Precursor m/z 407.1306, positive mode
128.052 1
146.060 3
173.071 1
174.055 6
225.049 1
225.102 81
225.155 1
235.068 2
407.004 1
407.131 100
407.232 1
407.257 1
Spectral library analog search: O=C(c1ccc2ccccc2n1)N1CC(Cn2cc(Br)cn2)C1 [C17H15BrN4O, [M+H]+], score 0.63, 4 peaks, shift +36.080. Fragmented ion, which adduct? [M+H]+. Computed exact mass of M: 406.1241. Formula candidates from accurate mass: C16H23F5O4S (-1.0 ppm), C19H22F4O3S (+1.8 ppm), C22H16F2N4O2 (-2.0 ppm), C15H31ClO6S2 (-4.3 ppm); 99 CHNOPSFCl formulas within 5 ppm. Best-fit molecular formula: C22H16F2N4O2. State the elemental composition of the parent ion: C22H17F2N4O2+. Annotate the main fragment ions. 225.102 C14H13N2O+. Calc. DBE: 16. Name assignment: 1-{2-[3-(2,4-DIFLUOROPHENYL)-1,2,4-OXADIAZOL-5-YL]PYRROLIDINE-1-CARBONYL}ISOQUINOLINE. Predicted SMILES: c1c(F)ccc(-c2noc(C3CCCN3C(=O)c3nccc4ccccc34)n2)c1F. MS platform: Orbitrap ID-X. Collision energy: 20% (normalized).
